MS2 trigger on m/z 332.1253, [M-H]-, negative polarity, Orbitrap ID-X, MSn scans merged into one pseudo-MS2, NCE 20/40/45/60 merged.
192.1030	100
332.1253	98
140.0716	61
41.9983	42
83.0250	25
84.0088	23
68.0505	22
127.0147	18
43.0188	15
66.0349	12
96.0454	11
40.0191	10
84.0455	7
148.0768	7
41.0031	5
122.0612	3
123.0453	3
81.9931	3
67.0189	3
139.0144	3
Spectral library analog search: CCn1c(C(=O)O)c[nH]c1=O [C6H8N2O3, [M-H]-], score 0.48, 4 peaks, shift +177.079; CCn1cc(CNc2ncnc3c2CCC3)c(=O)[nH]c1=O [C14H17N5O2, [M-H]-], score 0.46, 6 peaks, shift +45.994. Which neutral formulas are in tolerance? C16H19N3O5 (+0.3 ppm), C17H23N3S2 (-2.3 ppm), C11H20ClN7O3 (+2.9 ppm), C9H16F5N7O (-3.2 ppm), C13H26ClF2NO2S (-4.5 ppm); 26 CHNOPSFCl formulas within 5 ppm. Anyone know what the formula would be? C16H19N3O5. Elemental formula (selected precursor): C16H18N3O5-. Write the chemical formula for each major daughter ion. 192.1030 C11H14NO2-, 140.0716 C7H10NO2-, 84.0088 C3H2NO2-, 83.0250 C3H3N2O-, 41.9983 CNO-. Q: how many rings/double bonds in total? 9. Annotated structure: C1C2CCC(O2)C1C(=O)NC1C2CN(C(=O)c3coc(=O)[nH]3)CC21.
